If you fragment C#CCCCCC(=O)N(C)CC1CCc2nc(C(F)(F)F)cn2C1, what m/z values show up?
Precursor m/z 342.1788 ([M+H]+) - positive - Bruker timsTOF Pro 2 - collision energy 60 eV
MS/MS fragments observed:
strong (>30%): 79.0556 143.0425 168.0507 183.0739 203.0804
medium (5-30%): 77.0396 81.0710 84.0819 149.0329 163.0487 163.0673 187.0486
Ion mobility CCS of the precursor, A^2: 173.7
